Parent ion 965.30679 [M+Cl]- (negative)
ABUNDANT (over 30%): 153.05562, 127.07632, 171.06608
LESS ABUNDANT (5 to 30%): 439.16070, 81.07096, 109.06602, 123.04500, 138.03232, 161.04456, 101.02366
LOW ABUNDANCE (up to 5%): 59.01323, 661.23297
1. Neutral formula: C42H58O23
2. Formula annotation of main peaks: 171.06608 C8H11O4-, 138.03232 C7H6O3-, 101.02366 C4H5O3-
3. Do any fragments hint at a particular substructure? 59.01323 = acetate or sugar cross-ring ion
4. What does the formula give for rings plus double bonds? 14
5. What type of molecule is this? Organic oxygen compounds / Organooxygen compounds
6. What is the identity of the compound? Gymnoside III
7. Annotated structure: c1(COC(=O)CC(CC(C)C)(OC2OC(COC(C)=O)C(O)C(O)C2O)C(=O)OCc2ccc(OC3OC(CO)C(O)C(O)C3O)cc2)ccc(OC2OC(CO)C(O)C(O)C2O)cc1
8. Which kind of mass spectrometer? Orbitrap ID-X, MSn scans merged into one pseudo-MS2
9. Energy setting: stepped or merged NCE 20/30/40/60
